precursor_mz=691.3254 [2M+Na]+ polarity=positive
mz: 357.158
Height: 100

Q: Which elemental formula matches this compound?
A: C21H22N2O2
Q: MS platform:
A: Bruker timsTOF Pro 2
Q: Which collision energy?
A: 20/40/60 eV combined
Q: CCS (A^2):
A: 252.8
